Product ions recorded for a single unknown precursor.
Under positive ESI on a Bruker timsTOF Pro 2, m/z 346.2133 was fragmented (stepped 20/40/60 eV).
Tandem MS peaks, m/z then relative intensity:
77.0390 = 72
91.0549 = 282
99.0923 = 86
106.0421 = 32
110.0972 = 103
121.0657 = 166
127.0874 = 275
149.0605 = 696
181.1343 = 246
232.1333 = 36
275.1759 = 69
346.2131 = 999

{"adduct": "[M+H]+", "formula": "C19H27N3O3", "smiles": "C1(=O)C(N2CCC(NC(=O)c3ccc(C)c(OC)c3)CC2)CCN1C"}
